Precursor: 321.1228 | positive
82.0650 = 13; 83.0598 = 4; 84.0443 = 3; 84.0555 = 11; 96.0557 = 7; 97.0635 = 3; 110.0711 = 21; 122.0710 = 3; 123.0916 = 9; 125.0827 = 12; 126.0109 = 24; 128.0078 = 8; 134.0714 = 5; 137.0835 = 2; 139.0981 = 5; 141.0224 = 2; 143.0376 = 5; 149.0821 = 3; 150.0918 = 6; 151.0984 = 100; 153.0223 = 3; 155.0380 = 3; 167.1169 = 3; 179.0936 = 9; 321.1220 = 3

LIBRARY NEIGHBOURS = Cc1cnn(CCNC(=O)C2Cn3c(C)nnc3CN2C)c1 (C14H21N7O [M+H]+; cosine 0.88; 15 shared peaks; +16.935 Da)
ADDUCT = [M+H]+
CANDIDATE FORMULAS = C14H17ClN6O (+0.9 ppm), C12H21F4O3P (-2.9 ppm), C9H14F6N6 (-9.0 ppm); 59 CHNOPSFCl formulas within 10 ppm
FORMULA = C14H17ClN6O
PRECURSOR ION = C14H18ClN6O+
FRAGMENTS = 151.0984 C7H11N4+, 126.0109 C6H5ClN+, 110.0711 C5H8N3+
SMILES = Cc1nnc2n1CC(C(=O)NCc1ccc(Cl)cn1)N(C)C2
INSTRUMENT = Bruker timsTOF Pro 2
COLLISION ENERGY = 40 eV
CCS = 174.7
